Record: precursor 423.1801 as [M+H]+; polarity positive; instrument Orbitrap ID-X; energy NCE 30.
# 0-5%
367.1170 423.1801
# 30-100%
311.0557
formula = C25H26O6
fragments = 367.1170 C21H19O6+; 311.0557 C17H11O6+
np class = Shikimates and Phenylpropanoids / Flavonoids
smiles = c1(=O)c(CC=C(C)C)c(-c2ccc(O)cc2O)oc2c(CC=C(C)C)c(O)cc(O)c12
name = Mulberrin
